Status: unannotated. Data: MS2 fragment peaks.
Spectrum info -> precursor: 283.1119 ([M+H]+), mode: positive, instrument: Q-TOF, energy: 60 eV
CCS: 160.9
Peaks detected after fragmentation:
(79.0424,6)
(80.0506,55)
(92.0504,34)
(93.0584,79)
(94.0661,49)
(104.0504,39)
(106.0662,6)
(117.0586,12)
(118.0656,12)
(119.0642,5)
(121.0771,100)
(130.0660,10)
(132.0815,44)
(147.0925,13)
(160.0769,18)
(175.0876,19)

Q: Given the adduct [M+H]+, what is the neutral mass? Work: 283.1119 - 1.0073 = 282.1046 Da.
Note: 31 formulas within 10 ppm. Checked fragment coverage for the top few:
C13H16ClFN4 -0.5 ppm, 99%
C13H18N2O3S +2.9 ppm, 100%
C11H15FN6S -5.9 ppm, 100%
Explained-intensity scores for C13H18N2O3S and C11H15FN6S are indistinguishable; the molecular formula is C13H18N2O3S (+2.9 ppm, RDBE 6).
So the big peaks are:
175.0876 C10H11N2O+, loss of C3H8O2S
121.0771 C7H9N2+, loss of C6H10O3S
104.0504 C7H6N+, loss of C6H13NO3S
94.0661 C6H8N+, loss of C7H11NO3S
93.0584 C6H7N+, loss of C7H12NO3S
92.0504 C6H6N+, loss of C7H13NO3S
80.0506 C5H6N+, loss of C8H13NO3S
Rough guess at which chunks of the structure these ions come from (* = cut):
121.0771 *N(C)Cc1cccnc1
94.0661 *Cc1cccnc1
93.0584 *Cc1cccnc1
92.0504 *Cc1cccnc1
Spectrum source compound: CN(Cc1cccnc1)C(=O)C1(S(C)(=O)=O)CCC1, C13H18N2O3S.
